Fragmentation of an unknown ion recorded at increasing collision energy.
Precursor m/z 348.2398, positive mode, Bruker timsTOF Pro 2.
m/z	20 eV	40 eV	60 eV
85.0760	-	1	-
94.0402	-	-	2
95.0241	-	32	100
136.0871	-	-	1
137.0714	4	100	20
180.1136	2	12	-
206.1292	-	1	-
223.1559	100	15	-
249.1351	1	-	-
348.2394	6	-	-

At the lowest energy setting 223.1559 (C11H19N4O+) is the base peak; at the highest, 95.0241 (C4H3N2O+) is.
How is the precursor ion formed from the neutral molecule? [M+H]+. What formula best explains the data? C18H29N5O2. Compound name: N-cyclohexyl-4-[1-(propan-2-yl)-1H-pyrazole-3-carbonyl]piperazine-1-carboxamide. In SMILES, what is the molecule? CC(C)n1ccc(C(=O)N2CCN(C(=O)NC3CCCCC3)CC2)n1.
